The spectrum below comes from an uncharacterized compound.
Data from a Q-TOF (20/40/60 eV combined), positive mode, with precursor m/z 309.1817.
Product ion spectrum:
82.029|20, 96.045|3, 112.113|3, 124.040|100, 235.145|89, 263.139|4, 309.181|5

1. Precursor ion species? [M+H]+
2. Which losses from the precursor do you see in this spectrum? C3H6O2 (C3H6O2 (methyl acetate or propionic acid)) to 235.145
3. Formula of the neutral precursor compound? C16H24N2O4
4. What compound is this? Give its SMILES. CCCC1(C(=O)OCC)CCCN1C(=O)c1nc(C)oc1C
